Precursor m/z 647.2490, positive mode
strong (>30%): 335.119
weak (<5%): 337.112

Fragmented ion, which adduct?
[2M+Na]+
What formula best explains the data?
C18H20N2OS
Rings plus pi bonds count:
10
MS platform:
Bruker timsTOF Pro 2
Energy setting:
stepped 20/40/60 eV
CCS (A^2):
255.6
